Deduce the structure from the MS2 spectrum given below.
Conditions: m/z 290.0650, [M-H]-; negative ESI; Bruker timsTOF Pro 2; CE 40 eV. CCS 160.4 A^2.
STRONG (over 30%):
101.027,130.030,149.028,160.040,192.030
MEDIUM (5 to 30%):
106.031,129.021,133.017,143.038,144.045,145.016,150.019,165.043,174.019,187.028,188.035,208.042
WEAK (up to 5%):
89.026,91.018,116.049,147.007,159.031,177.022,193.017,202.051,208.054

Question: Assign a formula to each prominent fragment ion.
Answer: 160.040 C9H6NO2-, 130.030 C8H4NO-, 101.027 C7H3N-
Question: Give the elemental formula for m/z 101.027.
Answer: C7H3N-
Question: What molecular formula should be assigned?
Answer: C12H12F3NO4
Question: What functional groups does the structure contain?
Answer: ester; amide; methoxy; benzene ring; trifluoromethyl
Question: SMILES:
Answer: COC(=O)c1ccc(NC(C)=O)c(OCC(F)(F)F)c1
Question: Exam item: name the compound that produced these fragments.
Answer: methyl 4-acetamido-3-(2,2,2-trifluoroethoxy)benzoate
